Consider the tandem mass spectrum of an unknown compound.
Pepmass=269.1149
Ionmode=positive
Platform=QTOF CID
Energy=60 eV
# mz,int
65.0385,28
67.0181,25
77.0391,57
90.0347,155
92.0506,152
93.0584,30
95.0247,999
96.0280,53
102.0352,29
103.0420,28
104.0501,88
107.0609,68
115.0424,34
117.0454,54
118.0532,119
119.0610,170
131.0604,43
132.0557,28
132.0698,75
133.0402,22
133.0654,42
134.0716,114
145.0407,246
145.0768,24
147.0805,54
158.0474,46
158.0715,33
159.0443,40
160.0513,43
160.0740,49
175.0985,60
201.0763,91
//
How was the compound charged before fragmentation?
[M+H]+
Neutral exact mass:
268.1073
Deduce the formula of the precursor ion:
C13H13N6O+
What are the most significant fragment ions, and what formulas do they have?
201.0763 C10H9N4O+, 104.0501 C7H6N+, 95.0247 C4H3N2O+, 92.0506 C6H6N+, 90.0347 C6H4N+
The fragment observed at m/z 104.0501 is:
C7H6N+
Q: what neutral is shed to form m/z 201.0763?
C3H4N2
Do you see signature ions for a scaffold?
77.0391 = phenyl
MolecularFormula:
C13H12N6O
What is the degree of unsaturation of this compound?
11
What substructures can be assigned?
amide, benzene ring, pyrazole
Propose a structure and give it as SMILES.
Cn1cnc(-c2ccc(NC(=O)c3cc[nH]n3)cc2)n1
Compound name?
N-[4-(1-methyl-1H-1,2,4-triazol-3-yl)phenyl]-1H-pyrazole-3-carboxamide
